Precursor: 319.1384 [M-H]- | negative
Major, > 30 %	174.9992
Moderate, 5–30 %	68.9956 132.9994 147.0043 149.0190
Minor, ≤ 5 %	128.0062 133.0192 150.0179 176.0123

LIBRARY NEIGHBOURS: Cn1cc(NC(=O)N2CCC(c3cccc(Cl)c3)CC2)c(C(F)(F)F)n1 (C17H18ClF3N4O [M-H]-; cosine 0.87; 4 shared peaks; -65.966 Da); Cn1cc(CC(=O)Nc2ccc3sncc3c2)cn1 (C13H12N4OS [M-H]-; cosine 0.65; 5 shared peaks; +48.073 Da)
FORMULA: C13H19F3N4O2
FRAGMENTS: 68.9956 CF3-
SMILES: Cn1cc(NC(=O)N(CC(C)(C)O)C2CC2)c(C(F)(F)F)n1
INSTRUMENT: Bruker timsTOF Pro 2
COLLISION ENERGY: 60 eV
CCS: 171.2
